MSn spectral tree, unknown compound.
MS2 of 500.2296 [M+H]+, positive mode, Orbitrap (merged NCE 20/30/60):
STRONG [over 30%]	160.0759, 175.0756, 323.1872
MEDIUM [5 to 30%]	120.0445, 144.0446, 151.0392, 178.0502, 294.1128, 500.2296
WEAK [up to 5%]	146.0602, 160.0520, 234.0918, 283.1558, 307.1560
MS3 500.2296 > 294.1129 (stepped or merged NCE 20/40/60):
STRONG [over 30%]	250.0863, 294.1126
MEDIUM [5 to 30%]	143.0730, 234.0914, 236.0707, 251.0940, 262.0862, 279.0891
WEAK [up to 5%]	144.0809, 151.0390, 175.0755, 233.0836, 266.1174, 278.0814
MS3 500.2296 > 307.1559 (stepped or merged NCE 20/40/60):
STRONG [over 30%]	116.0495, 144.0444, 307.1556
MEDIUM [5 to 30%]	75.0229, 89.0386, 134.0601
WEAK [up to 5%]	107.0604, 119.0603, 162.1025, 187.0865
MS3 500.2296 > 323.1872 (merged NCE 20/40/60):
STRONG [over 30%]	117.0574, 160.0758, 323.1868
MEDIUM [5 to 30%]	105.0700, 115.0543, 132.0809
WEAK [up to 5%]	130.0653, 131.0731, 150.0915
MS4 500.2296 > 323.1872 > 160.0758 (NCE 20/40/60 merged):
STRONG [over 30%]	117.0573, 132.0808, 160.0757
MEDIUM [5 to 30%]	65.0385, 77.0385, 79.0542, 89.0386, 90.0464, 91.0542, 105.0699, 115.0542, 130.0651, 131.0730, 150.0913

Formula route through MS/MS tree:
C28H30N5O4+ -(C10H14N4O)-> C18H16NO3+
C28H30N5O4+ -(C10H11NO3)-> C18H19N4O+
C28H30N5O4+ -(C9H7NO3)-> C19H23N4O+ -(C9H13N3)-> C10H10NO+
Formula	C28H29N5O4
Smiles	COc1cccc2c1OC1(C)CC2NC(=O)N1c1cccc(C(=O)N2CCN(c3ccccn3)CC2)c1
